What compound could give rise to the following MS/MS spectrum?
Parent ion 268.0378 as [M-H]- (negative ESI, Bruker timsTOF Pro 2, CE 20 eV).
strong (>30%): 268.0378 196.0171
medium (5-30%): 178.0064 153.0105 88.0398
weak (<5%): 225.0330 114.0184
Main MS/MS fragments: 196.0171 C9H7ClNO2-, 178.0064 C9H5ClNO-, 153.0105 C8H6ClO-, 88.0398 C3H6NO2-. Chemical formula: C12H12ClNO4. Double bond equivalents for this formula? 7. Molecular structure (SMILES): O=C(O)CCNC(=O)C1Cc2cc(Cl)ccc2O1.
